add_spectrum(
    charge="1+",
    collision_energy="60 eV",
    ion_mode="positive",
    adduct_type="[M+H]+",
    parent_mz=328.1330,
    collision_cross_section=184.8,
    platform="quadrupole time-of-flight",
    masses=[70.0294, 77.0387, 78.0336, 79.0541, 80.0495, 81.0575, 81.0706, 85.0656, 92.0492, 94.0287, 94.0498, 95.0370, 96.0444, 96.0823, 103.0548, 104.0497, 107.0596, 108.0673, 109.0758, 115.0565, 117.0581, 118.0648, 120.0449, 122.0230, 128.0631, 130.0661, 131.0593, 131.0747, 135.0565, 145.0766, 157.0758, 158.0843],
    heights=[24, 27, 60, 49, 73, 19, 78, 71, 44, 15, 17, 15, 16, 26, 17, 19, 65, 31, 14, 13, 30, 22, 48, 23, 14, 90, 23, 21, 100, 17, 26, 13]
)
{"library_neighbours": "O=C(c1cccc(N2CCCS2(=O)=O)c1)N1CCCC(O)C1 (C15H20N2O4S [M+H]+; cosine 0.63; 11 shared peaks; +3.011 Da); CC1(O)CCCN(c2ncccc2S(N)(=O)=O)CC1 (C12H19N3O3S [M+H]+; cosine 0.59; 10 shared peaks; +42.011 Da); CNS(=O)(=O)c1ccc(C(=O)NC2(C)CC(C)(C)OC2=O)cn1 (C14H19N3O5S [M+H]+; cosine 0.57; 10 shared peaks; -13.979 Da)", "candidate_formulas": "C14H21N3O4S (+1.4 ppm), C10H21N3O9 (-6.3 ppm), C20H16F3N (+6.8 ppm), C13H24F2NO2PS (+7.3 ppm); 50 CHNOPSFCl formulas within 10 ppm", "formula": "C14H21N3O4S", "groups": "amide, methoxy, sulfonamide, pyridine", "smiles": "CNS(=O)(=O)c1ccc(C(=O)NC(C)C(OC)C2CC2)cn1"}
